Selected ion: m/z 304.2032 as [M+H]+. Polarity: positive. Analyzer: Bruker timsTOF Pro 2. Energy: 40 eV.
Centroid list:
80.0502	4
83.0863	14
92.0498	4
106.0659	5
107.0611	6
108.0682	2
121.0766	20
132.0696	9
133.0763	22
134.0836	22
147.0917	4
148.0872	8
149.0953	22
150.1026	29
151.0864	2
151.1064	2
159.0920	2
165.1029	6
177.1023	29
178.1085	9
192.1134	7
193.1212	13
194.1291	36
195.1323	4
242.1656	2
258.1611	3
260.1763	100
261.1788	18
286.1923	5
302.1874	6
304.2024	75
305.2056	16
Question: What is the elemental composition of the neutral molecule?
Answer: C17H25N3O2
Question: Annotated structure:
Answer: C1CCCC1CC(=O)NCc1ccnc(N2CCOCC2)c1
